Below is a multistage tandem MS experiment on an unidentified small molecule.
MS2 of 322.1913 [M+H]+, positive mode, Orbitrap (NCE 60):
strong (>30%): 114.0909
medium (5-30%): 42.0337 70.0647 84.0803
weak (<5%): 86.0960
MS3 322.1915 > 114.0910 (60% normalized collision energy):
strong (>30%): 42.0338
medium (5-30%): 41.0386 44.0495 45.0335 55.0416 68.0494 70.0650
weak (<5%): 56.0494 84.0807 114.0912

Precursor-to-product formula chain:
C20H24N3O+ -(C14H12N2)-> C6H12NO+
- Write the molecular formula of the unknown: C20H23N3O
- Give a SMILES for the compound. c1ccc(Cc2nc3ccccc3n2CCN2CCOCC2)cc1
- Give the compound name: 4-[2-(2-benzylbenzimidazol-1-yl)ethyl]morpholine
